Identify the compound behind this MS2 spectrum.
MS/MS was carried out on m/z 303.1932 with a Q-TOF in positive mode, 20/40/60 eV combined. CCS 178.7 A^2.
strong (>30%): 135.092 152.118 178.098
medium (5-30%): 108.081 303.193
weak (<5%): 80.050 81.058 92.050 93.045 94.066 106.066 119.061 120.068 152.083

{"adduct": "[M+H]+", "neutral_mass": "302.1855", "precursor_ion": "C15H23N6O+", "fragments": "178.098 C9H12N3O+, 152.118 C8H14N3+, 152.083 C7H10N3O+, 135.092 C8H11N2+, 92.050 C6H6N+", "formula": "C15H22N6O", "rdbe": "8", "groups": "aniline nitrogen; urea; pyridine; pyrazole", "smiles": "CCc1nn(C)cc1NC(=O)NCc1cc(N(C)C)ccn1"}
